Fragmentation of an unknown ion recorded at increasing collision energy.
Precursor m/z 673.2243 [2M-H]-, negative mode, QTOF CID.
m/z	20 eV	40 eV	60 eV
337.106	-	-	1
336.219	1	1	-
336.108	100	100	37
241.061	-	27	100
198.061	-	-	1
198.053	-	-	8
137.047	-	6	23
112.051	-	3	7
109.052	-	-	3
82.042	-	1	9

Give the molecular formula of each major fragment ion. 336.108 C15H13F3N5O-, 137.047 C5H5N4O-
Formula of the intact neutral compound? C15H14F3N5O
Proper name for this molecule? 1-methyl-N-[(5-methyl-1H-1,2,4-triazol-3-yl)methyl]-5-(trifluoromethyl)-1H-indole-2-carboxamide
Structure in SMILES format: FC(F)(F)c1ccc2c(c1)cc(C(=O)NCc1n[nH]c(C)n1)n2C
